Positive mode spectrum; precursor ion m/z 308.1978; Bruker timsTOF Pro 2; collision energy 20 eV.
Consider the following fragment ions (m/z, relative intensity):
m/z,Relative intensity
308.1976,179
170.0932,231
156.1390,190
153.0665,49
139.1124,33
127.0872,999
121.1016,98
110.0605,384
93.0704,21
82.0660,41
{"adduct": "[M+H]+", "formula": "C16H25N3O3", "smiles": "CCc1nc(CNC(=O)NC2CCOC23CCCCC3)co1"}
